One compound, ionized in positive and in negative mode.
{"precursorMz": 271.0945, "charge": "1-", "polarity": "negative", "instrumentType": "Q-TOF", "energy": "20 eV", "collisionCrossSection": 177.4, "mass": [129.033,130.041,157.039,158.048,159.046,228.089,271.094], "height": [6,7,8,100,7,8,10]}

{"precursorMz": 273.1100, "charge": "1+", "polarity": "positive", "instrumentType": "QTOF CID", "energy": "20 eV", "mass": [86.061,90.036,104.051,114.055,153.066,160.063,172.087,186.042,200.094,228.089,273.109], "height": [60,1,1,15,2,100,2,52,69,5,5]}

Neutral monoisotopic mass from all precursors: 272.1018 from 271.0945 as [M-H]-, 272.1027 from 273.1100 as [M+H]+.
1. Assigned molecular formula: C12H12N6O2
2. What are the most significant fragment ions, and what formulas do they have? from the [M-H]- precursor, 228.089 C11H10N5O-; 158.048 C7H4N5-
3. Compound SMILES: CC(C)(C(N)=O)c1nc(-c2ccc3[nH]nnc3c2)no1
